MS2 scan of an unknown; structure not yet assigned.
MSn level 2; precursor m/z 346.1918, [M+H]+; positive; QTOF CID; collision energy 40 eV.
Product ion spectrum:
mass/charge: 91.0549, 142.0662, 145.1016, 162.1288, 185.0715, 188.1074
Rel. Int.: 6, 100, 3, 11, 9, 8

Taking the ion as [M+H]+, the neutral mass is 346.1918 - 1.0073 = 345.1845 Da.
A 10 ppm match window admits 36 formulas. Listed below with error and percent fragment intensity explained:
C22H23N3O +1.2 ppm, 100%
C19H24FN3O2 -2.1 ppm, 100%
C12H21F2N9O +2.3 ppm, 93%
C10H26F2N7O2P -2.4 ppm, 96%
C19H27N3OS -8.6 ppm, 100%
Tied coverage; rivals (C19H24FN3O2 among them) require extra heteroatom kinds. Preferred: C22H23N3O, +1.2 ppm, RDBE 13.
Proposed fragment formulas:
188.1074 C12H14NO+, loss of C10H10N2
185.0715 C11H9N2O+, loss of C11H15N
162.1288 C11H16N+, loss of C11H8N2O
142.0662 C10H8N+, loss of C12H16N2O
91.0549 C7H7+, loss of C15H17N3O; benzyl/tropylium
Solution: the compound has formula C22H23N3O and SMILES c1cccc(CC2CCCN2C(=O)NCc2cccc3cccnc23)c1.
